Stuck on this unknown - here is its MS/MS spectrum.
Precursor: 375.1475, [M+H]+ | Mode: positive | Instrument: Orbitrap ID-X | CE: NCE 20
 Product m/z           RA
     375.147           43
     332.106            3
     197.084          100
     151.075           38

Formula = C20H23ClN2O3
Smiles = COc1ccc(CC(=O)N2CCN(c3ccc(Cl)cc3)CC2)cc1OC
